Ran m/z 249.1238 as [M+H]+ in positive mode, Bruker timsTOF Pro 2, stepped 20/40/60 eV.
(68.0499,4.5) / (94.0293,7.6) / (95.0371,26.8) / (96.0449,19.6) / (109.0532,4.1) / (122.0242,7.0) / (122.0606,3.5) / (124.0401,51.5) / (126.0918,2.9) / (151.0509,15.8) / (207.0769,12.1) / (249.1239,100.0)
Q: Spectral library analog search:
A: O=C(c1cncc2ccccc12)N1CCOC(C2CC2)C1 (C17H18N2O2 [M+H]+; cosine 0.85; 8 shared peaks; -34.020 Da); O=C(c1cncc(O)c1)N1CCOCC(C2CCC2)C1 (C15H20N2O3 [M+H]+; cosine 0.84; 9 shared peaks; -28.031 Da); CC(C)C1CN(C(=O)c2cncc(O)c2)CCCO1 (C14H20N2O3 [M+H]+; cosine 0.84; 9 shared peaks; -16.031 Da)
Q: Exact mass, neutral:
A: 248.1161
Q: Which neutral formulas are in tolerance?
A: C13H16N2O3 (+1.7 ppm), C11H18F2N2S (+2.6 ppm), C7H17N6O2P (+5.9 ppm), C8H16F4N2O2 (+7.0 ppm), C13H16F4 (-9.2 ppm); 11 CHNOPSFCl formulas within 10 ppm
Q: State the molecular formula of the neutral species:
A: C13H16N2O3
Q: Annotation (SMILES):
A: C=CCOC1CCN(C(=O)c2cncc(O)c2)C1
